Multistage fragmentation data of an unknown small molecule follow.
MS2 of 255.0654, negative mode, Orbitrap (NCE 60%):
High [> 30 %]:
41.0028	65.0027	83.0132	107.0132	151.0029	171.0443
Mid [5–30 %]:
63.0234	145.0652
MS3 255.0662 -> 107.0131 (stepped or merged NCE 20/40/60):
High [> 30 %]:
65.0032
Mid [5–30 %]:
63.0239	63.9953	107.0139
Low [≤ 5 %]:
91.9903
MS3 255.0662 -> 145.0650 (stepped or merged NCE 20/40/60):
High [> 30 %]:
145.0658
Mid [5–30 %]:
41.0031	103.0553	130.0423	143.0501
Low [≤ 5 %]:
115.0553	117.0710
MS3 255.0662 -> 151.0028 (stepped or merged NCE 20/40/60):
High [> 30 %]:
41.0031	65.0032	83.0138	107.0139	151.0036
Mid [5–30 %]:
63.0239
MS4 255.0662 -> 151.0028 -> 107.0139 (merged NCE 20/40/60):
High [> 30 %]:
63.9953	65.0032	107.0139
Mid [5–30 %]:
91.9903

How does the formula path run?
C15H11O4- -(C9H8O2)-> C6H3O2-
C15H11O4- -(C8H8)-> C7H3O4- -(CO2)-> C6H3O2-
1. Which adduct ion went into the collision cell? [M-H]-
2. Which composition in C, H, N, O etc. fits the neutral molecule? C15H12O4
3. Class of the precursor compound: Linear 1,3-diarylpropanoids
4. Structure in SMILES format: O=C(C=Cc1ccccc1)c1c(O)cc(O)cc1O
5. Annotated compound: Pinocembrin chalcone
